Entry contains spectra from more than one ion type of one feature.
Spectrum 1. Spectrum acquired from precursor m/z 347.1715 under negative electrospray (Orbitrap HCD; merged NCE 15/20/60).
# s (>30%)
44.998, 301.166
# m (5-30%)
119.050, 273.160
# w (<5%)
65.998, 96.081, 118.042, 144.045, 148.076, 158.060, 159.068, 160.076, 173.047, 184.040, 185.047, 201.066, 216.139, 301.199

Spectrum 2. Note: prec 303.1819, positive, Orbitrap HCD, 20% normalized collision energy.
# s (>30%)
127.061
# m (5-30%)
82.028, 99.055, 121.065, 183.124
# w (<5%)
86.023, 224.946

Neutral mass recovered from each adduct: 302.1733 from 347.1715 as [M+HCOO]-; 302.1746 from 303.1819 as [M+H]+.
{"formula": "C16H22N4O2", "fragments": "from the [M+H]+ precursor, 183.124 C8H15N4O+, 127.061 C4H7N4O+, 121.065 C8H9O+, 82.028 C4H4NO+", "smiles": "CC(c1cccc(O)c1)N(C)C(=O)c1cn(C(C)(C)C)nn1"}
